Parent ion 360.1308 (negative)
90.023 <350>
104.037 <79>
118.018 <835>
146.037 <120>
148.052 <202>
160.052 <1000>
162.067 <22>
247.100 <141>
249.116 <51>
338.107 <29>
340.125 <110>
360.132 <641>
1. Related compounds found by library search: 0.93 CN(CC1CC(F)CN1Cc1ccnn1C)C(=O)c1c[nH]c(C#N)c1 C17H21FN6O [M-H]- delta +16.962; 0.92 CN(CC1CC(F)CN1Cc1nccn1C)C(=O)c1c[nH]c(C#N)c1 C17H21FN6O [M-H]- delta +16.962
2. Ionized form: [M-H]-
3. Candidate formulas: C16H27NO4S2 (-0.2 ppm), C17H20FN5OS (+2.3 ppm), C16H22ClF2N3O2 (+3.4 ppm); 76 CHNOPSFCl formulas within 10 ppm
4. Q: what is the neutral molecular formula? C17H20FN5OS
5. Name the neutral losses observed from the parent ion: FH (hydrogen fluoride) to 340.125
6. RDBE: 10
7. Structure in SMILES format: Cc1nc(CN2CC(F)CC2CN(C)C(=O)c2c[nH]c(C#N)c2)cs1
8. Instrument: Bruker timsTOF Pro 2
9. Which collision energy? 40 eV
10. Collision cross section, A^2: 185.2
